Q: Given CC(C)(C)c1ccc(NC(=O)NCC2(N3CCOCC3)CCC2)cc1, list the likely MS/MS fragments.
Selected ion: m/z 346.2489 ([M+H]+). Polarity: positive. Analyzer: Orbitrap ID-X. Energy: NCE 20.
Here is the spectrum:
(84.0806, 21) <C5H10N+>; (154.1225, 39) <C9H16NO+>; (171.1492, 151) <C9H19N2O+>; (197.1285, 54) <C10H17N2O2+>; (259.1806, 41) <C16H23N2O+>; (346.2486, 999) <C20H32N3O2+>.
